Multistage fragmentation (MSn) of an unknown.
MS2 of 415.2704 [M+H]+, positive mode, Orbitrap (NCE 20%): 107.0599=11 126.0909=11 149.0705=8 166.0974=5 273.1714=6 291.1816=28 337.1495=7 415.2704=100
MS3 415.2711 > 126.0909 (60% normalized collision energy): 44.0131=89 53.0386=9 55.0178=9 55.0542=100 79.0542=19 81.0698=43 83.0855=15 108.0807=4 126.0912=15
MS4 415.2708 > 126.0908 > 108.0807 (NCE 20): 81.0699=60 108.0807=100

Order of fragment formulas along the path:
C23H35N4O3+ -(C16H23N3O2)-> C7H12NO+ -(H2O)-> C7H10N+
formula	C23H34N4O3
smiles	CC(=O)Nc1ccc(CNC(=O)C2CCC(NC(=O)CC3CCCCC3)CC2)cn1
